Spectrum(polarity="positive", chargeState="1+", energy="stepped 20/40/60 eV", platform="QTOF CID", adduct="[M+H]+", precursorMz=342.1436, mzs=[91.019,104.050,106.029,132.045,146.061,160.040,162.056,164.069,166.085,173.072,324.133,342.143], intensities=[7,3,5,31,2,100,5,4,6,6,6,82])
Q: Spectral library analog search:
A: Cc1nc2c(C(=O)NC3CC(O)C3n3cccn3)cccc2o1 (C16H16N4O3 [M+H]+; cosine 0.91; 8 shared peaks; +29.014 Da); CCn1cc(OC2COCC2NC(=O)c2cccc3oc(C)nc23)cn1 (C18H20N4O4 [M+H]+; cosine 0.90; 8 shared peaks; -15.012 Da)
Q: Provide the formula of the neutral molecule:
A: C16H18F3N3O2
Q: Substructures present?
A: amide, tertiary amine, benzene ring, pyrrolidine, trifluoromethyl
Q: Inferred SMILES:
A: Cc1nc2c(C(=O)NCC3CCN(CC(F)(F)F)C3)cccc2o1
